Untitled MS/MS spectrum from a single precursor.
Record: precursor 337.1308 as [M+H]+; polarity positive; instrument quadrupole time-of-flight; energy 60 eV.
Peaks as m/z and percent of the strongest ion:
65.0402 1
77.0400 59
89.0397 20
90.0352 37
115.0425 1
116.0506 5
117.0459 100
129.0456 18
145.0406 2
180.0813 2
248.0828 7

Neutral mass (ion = [M+H]+): 337.1308 - 1.0073 = 336.1235 Da.
Tolerance 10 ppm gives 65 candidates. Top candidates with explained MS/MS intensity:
C16H21N2O4P -1.1 ppm, 100%
C16H13FN8 -3.6 ppm, 100%
C18H16N4O3 +3.8 ppm, 100%
C18H16F4N2 -4.3 ppm, 100%
Candidates C18H16N4O3 and C16H13FN8 share identical fragment coverage; final call C18H16N4O3 (+3.8 ppm, RDBE 13).
Peak-by-peak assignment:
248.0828 C15H10N3O+, loss of C3H7NO2
129.0456 C8H5N2+, loss of C10H12N2O3
77.0400 C6H5+, loss of C12H12N4O3; phenyl
Substructures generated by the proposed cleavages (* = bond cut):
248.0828 *C(=O)c1nc(-c2ccccc2)n(-c2ccccc2)n1
It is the C18H16N4O3 compound drawn as CN(CC(=O)O)C(=O)c1nc(-c2ccccc2)n(-c2ccccc2)n1.
